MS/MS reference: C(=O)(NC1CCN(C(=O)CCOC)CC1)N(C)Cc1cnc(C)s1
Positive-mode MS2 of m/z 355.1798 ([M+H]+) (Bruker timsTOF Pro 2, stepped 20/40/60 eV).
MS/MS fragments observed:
112.0221 999 C5H6NS+
127.0873 115 C6H11N2O+
143.0644 70 C6H11N2S+
181.0978 122 C9H13N2O2+
187.1450 101 C9H19N2O2+
213.1246 202 C10H17N2O3+
244.1661 638 C11H22N3O3+
355.1808 242 C16H27N4O3S+
Ion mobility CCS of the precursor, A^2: 173.2
